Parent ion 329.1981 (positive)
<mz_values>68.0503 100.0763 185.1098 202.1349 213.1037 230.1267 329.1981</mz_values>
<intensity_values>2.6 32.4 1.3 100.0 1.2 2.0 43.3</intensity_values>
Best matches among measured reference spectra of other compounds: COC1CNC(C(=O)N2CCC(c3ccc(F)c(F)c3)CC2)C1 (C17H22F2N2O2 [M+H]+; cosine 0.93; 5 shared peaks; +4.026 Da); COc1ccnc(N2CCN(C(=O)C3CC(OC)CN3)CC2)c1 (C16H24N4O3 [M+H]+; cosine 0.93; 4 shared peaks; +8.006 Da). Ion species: [M+H]+. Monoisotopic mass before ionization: 328.1899. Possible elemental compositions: C18H24N4O2 (+2.7 ppm), C14H30ClFN2O3 (-6.3 ppm), C11H29N4O5P (+10.0 ppm); 29 CHNOPSFCl formulas within 10 ppm. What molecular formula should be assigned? C18H24N4O2. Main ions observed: 202.1349 C12H16N3+, 100.0763 C5H10NO+. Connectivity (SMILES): COC1CNC(C(=O)Nc2cnn(-c3cc(C)ccc3C)c2C)C1. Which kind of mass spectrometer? Bruker timsTOF Pro 2. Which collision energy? 20 eV. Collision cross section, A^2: 191.0.
